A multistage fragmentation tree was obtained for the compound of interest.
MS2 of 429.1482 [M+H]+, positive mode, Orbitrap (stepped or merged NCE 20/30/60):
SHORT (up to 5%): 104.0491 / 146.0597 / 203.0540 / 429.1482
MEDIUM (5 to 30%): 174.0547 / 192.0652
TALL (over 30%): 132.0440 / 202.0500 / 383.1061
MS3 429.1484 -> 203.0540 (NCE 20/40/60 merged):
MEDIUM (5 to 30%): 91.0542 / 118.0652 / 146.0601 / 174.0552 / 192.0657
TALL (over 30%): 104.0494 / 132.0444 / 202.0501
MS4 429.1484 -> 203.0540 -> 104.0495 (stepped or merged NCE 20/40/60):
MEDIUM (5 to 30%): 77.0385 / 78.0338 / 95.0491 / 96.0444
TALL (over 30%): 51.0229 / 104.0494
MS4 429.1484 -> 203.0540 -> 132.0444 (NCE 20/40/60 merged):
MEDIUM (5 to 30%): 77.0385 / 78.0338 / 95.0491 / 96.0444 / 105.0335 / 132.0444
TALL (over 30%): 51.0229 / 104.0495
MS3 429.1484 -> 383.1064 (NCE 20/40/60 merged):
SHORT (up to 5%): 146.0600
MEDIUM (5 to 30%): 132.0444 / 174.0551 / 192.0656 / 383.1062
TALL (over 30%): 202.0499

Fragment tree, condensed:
C22H25N2O5S+ -(C2H6O)-> C20H19N2O4S+
Question: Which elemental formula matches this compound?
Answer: C22H24N2O5S
Question: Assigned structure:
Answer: CCOC(=O)c1c(CC(C)C)csc1NC(=O)c1cccc(N2C(=O)CCC2=O)c1
